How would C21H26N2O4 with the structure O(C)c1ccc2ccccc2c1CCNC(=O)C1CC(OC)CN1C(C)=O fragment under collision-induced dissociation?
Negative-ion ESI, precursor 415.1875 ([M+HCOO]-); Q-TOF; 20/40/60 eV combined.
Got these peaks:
156.0582 50
166.0679 5
168.0821 14
295.1433 11
327.1702 23
337.1531 15
369.1824 100
CCS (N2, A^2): 198.1
